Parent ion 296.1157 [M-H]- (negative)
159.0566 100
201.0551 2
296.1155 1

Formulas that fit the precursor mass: C15H15N5O2 (+1.4 ppm), C7H16F5N5O2 (+1.9 ppm), C9H17F2N5O4 (-6.3 ppm); 26 CHNOPSFCl formulas within 10 ppm. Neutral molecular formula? C15H15N5O2. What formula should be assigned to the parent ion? C15H14N5O2-. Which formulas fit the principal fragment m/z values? 159.0566 C9H7N2O-. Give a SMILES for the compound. Cn1ccnc1CNC(=O)Nc1cc(-c2ccccc2)on1. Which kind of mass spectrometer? Bruker timsTOF Pro 2. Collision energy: 20 eV. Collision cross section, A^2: 176.1.
